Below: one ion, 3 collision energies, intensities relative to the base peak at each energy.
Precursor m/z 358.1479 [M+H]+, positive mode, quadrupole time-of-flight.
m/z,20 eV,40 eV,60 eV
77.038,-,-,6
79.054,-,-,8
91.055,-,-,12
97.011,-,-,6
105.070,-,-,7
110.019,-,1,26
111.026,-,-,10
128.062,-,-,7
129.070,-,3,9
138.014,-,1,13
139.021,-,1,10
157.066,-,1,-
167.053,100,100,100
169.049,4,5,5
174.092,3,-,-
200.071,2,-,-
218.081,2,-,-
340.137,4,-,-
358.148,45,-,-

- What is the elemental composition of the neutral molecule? C20H23NO3S
- Structure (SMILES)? CCCc1cc(C(=O)N2CC(C(=O)O)C(c3ccccc3)C2)sc1C
- Identified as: rac-(3R,4R)-1-(5-methyl-4-propylthiophene-2-carbonyl)-4-phenylpyrrolidine-3-carboxylic acid
